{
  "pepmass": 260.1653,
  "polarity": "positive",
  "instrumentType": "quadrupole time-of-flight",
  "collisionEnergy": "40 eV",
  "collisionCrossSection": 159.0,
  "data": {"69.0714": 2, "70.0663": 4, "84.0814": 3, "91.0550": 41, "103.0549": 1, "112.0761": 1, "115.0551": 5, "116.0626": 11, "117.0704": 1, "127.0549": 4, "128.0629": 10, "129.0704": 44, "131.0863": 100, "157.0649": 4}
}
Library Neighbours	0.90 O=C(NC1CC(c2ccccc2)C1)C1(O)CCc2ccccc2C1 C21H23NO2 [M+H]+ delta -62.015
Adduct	[M+H]+
Neutral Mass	259.1572
Formula	C16H21NO2
Fragments	131.0863 C10H11+, 129.0704 C10H9+, 128.0629 C10H8+, 116.0626 C9H8+, 91.0550 C7H7+
Rdbe	7
Name	2-hydroxy-N-(pent-4-en-1-yl)-1,2,3,4-tetrahydronaphthalene-2-carboxamide
Smiles	C=CCCCNC(=O)C1(O)CCc2ccccc2C1
